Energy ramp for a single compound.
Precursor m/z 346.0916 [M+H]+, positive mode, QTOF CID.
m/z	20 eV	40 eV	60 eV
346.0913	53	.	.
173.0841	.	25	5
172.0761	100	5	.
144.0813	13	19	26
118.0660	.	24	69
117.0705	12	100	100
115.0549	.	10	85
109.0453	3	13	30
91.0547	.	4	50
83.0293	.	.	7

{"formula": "C18H16FNO3S", "smiles": "Cc1ccc(-c2nc(CS(=O)(=O)Cc3cccc(F)c3)co2)cc1"}
